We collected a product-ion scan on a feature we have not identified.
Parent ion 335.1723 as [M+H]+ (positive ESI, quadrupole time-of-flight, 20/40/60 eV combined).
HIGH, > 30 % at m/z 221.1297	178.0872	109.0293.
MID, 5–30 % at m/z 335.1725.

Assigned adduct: [M+H]+. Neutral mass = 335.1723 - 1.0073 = 334.1650 Da.
Accurate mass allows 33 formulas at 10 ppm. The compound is C16H22N4O4 (+2.7 ppm, 8 rings plus double bonds).
Formulas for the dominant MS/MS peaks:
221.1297 C12H17N2O2+, loss of C4H6N2O2
178.0872 C10H12NO2+, loss of C6H11N3O2
109.0293 C6H5O2+, loss of C10H18N4O2
This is N-(1-{[3-(methoxymethyl)-1,2,4-oxadiazol-5-yl]methyl}piperidin-4-yl)-2-methylfuran-3-carboxamide (C16H22N4O4): c1(CN2CCC(NC(=O)c3ccoc3C)CC2)nc(COC)no1
